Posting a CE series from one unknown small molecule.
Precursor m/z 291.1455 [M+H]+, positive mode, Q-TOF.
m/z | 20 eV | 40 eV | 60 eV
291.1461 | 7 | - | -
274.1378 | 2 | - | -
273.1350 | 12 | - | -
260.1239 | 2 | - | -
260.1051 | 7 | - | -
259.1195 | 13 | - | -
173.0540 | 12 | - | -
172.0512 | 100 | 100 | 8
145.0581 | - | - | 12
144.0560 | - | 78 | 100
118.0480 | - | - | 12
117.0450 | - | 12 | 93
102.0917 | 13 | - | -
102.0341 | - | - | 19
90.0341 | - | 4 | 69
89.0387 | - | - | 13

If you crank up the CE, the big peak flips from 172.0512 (C9H6N3O+) to 144.0560 (C8H6N3+).
1. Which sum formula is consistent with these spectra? C14H18N4O3
2. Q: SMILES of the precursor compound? COCC(O)CN(C)C(=O)c1ccc(-c2ncn[nH]2)cc1
